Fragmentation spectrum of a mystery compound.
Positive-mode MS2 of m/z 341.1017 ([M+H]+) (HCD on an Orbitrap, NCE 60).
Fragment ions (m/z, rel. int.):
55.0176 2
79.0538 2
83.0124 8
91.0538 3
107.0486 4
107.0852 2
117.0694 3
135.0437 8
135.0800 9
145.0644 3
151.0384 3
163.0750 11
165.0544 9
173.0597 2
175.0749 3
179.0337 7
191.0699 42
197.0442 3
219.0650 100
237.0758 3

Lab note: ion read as [M+H]+, so M = 341.1017 - 1.0073 = 340.0944 Da.
Filtering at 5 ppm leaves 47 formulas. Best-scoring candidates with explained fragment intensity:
C17H18F2O3S -0.1 ppm, 100%
C19H16O6 -0.8 ppm, 100%
C14H17ClN4O4 +1.7 ppm, 100%
C13H17N4O5P +2.3 ppm, 100%
Candidate C19H16O6 preferred (-0.8 ppm, RDBE 12); candidates such as C17H18F2O3S achieve the same coverage only with more heteroatom kinds.
Interpreting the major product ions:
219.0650 C12H11O4+, loss of C7H6O2
191.0699 C11H11O3+, loss of C8H6O3
165.0544 C9H9O3+, loss of C10H8O3
163.0750 C10H11O2+, loss of C9H6O4
135.0437 C8H7O2+, loss of C11H10O4; methylenedioxybenzyl or methoxybenzoyl
107.0486 C7H7O+, loss of C12H10O5; hydroxybenzyl
91.0538 C7H7+, loss of C12H10O6; benzyl/tropylium
Product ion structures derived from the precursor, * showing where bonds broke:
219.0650 *Cc1coc2c(C)c(O)c(C)c(O)c2c1=O
135.0437 *Cc1ccc2c(c1)OCO2
Best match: Methylophiopogonone A (C19H16O6), SMILES Cc1c(O)c(C)c2occ(Cc3ccc4c(c3)OCO4)c(=O)c2c1O
Natural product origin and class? Polyketides / Chromanes / Chromones
From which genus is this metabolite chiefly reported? Ophiopogon
